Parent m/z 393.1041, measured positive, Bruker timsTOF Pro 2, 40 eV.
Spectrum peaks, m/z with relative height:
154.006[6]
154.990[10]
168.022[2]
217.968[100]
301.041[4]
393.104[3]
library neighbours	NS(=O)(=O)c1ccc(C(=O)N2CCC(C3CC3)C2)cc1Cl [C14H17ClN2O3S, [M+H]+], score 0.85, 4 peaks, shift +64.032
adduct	[M+H]+
formula	C19H21ClN2O3S
rdbe	10
smiles	Cc1ccccc1C1CCN(C(=O)c2ccc(S(N)(=O)=O)c(Cl)c2)CC1
